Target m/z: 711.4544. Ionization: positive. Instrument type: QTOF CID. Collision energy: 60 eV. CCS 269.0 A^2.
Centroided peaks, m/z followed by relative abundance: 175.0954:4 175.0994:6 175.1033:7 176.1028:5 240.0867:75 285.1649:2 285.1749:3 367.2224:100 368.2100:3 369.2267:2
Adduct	[2M+Na]+
Formula	C18H28N6O
Fragments	367.2224 C18H28N6NaO+; 240.0867 C10H11N5NaO+; 176.1028 C9H15NNaO+; 175.0994 C9H11N4+; 175.0954 C7H12N4Na+
Groups	urea, imidazole
Smiles	Cn1ccnc1C(NC(=O)NC1(C)C(C)(C)C1(C)C)c1nccn1C
